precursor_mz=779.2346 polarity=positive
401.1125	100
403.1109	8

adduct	[2M+Na]+
formula	C16H21F3N2O3S
instrument	Bruker timsTOF Pro 2
collision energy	60 eV
ccs	257.9
